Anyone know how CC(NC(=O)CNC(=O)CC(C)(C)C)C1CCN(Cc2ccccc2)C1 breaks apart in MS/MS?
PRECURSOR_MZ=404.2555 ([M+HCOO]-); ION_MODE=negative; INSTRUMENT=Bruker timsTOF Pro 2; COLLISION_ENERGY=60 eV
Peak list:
73.041 22 C2H5N2O-
77.041 6 C6H5-
260.178 100 C15H22N3O-
Ion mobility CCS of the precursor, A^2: 205.5
